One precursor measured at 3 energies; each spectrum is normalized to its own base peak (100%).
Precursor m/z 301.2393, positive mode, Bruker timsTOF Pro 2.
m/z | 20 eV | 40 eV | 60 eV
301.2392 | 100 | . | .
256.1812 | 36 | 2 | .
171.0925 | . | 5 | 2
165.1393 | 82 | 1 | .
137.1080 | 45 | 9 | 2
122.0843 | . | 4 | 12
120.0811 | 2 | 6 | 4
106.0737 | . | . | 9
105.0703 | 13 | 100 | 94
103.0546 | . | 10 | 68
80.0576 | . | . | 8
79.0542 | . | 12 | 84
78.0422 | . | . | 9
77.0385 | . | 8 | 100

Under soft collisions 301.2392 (C18H29N4+) leads; under hard collisions 77.0385 (C6H5+) leads.
Identify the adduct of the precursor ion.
[M+H]+
Peak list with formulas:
256.1812 C16H22N3+; 165.1393 C10H17N2+; 137.1080 C8H13N2+; 122.0843 C7H10N2+; 105.0703 C8H9+; 103.0546 C8H7+; 79.0542 C6H7+; 77.0385 C6H5+
Candidate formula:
C18H28N4
Which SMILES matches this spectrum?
CN(C)Cc1cccc(CNCc2c[nH]nc2C(C)(C)C)c1
